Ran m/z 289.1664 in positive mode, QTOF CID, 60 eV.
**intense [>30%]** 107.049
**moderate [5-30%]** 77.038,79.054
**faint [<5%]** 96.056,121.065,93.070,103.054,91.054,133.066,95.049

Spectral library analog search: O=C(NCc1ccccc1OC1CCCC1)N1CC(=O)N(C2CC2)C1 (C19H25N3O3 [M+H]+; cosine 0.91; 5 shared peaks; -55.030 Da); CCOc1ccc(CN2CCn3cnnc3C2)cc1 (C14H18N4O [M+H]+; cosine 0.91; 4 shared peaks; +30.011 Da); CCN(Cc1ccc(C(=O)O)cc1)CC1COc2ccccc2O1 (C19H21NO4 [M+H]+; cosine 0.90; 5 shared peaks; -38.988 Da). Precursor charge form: [M+H]+. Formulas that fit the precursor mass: C15H20N4O2 (+1.7 ppm), C8H17FN10O (+7.1 ppm), C12H24N4O2S (-10.0 ppm); 15 CHNOPSFCl formulas within 10 ppm. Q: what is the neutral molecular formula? C15H20N4O2. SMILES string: CC(NC(=O)C(C)(C)Cc1ccc(O)cc1)c1nc[nH]n1.
